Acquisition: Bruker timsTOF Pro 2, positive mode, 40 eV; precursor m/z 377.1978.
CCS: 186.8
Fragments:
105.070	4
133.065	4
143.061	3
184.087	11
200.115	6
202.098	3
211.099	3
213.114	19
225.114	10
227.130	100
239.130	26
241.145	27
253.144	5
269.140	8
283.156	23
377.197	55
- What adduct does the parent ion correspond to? [M+H]+
- Elemental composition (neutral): C22H24N4O2
- SMILES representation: Cc1nc(-c2cccnc2)nc(N2CCOC(COc3ccccc3)C2)c1C
